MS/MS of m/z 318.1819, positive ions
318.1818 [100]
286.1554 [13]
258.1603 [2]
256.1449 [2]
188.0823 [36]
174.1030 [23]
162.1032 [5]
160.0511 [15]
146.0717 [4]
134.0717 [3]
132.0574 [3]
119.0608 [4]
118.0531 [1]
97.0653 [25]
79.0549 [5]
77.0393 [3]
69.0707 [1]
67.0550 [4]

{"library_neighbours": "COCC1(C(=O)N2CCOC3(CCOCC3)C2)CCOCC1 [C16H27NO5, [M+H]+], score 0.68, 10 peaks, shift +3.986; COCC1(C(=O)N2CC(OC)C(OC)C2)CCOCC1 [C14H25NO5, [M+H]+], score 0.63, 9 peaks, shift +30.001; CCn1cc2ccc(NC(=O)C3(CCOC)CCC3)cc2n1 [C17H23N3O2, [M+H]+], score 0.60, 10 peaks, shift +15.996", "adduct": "[M+H]+", "neutral_mass": "317.1739", "candidate_formulas": "C12H26F3N3OS (-0.8 ppm), C17H23N3O3 (+2.2 ppm), C12H23F4N3O2 (+6.3 ppm), C12H21F2N7O (-9.3 ppm); 22 CHNOPSFCl formulas within 10 ppm", "formula": "C17H23N3O3", "fragments": "286.1554 C16H20N3O2+, 188.0823 C10H10N3O+, 174.1030 C10H12N3+, 162.1032 C9H12N3+, 160.0511 C8H6N3O+, 119.0608 C7H7N2+, 97.0653 C6H9O+, 79.0549 C6H7+", "smiles": "CCn1c(NC(=O)C2(COC)CCOCC2)nc2ccccc21", "instrument": "Bruker timsTOF Pro 2", "collision_energy": "stepped 20/40/60 eV", "ccs": "175.7"}
